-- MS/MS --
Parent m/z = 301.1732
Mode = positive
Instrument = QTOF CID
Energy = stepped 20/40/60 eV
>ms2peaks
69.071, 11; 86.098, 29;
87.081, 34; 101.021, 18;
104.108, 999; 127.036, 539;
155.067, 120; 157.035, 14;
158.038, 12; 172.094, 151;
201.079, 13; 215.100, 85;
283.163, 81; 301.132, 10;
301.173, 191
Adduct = [M+H]+
Formula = C15H22F2N2O2
Smiles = c1(C(C)CNC(=O)NC(C)C(C)CO)ccc(F)c(F)c1
